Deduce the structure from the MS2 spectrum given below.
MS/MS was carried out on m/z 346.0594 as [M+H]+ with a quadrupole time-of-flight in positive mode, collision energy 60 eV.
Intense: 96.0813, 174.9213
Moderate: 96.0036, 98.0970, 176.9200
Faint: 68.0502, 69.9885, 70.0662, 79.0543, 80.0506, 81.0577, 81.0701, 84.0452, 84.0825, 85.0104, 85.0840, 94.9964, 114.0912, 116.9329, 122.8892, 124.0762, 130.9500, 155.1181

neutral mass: 345.0510
precursor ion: C13H21BrN3OS+
fragments: 174.9213 C5H4BrS+, 98.0970 C6H12N+, 96.0813 C6H10N+, 96.0036 C5H4S+, 94.9964 C5H3S+, 81.0577 C5H7N+, 80.0506 C5H6N+
formula: C13H20BrN3OS
rdbe: 5
groups: secondary amine; urea; piperidine; thiophene; aryl bromide
name: N-[(2-bromothiophen-3-yl)methyl]-3-[(methylamino)methyl]piperidine-1-carboxamide
smiles: CNCC1CCCN(C(=O)NCc2ccsc2Br)C1
